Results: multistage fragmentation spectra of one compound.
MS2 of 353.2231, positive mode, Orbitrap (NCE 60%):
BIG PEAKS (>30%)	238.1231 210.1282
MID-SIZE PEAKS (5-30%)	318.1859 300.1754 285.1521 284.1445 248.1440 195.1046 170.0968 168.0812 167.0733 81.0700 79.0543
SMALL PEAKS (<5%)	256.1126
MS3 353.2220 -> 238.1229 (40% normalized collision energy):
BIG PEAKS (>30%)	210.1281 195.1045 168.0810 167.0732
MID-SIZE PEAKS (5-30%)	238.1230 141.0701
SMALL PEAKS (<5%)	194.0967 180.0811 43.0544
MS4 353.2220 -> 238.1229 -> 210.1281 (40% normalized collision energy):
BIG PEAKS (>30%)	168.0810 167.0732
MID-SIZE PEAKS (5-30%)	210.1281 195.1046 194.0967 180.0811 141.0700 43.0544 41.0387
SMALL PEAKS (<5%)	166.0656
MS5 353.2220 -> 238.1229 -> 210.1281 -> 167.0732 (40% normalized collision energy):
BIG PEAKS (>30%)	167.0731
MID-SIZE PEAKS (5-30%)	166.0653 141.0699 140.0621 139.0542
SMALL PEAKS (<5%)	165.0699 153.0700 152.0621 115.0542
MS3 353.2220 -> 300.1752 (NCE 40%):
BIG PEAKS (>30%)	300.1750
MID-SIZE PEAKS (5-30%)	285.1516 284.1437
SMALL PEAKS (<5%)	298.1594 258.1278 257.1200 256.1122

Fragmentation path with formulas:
C22H29N2O2+ -(C6H13NO)-> C16H16NO+ -(CO)-> C15H16N+ -(C3H7)-> C12H9N+
C22H29N2O2+ -(H7NO2)-> C22H22N+
Question: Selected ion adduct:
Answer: [M+H]+
Question: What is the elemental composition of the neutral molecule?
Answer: C22H28N2O2
Question: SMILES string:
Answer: CC(C)c1ccc(-c2ccc(NC3CCC(O)CC3)c(C(N)=O)c2)cc1
Question: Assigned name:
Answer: Grp94 Inhibitor-1
